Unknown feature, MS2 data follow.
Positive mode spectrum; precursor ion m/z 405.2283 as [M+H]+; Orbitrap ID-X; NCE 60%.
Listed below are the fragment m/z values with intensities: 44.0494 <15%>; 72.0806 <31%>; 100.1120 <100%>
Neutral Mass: 404.2212
Precursor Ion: C24H29N4O2+
Formula: C24H28N4O2
Rdbe: 13
Smiles: CCN(CC)CCn1c2ccccc2n2c(C(C)=O)c(-c3ccc(OC)cc3)nc12
